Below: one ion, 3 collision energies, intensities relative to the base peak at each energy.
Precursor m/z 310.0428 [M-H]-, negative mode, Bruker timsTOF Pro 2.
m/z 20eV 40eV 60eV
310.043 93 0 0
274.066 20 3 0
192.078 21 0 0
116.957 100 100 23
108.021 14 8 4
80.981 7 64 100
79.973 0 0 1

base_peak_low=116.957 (C4H2ClS-); base_peak_high=80.981 (C4HS-)
- Which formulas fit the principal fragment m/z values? 274.066 C13H12N3O2S-; 192.078 C9H10N3O2-; 116.957 C4H2ClS-; 108.021 C4H2N3O-; 80.981 C4HS-
- Empirical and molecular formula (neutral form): C13H14ClN3O2S
- SMILES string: O=C(Nc1cnn(CC2CCCO2)c1)c1ccc(Cl)s1
- What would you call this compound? 5-chloro-N-{1-[(oxolan-2-yl)methyl]-1H-pyrazol-4-yl}thiophene-2-carboxamide
